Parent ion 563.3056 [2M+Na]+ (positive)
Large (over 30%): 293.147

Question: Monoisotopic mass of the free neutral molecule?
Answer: 270.1580
Question: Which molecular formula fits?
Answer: C13H22N2O4
Question: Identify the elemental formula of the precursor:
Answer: C26H44N4NaO8+
Question: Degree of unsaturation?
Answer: 4
Question: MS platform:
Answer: Bruker timsTOF Pro 2
Question: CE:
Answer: 20/40/60 eV combined
Question: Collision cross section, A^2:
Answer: 219.5
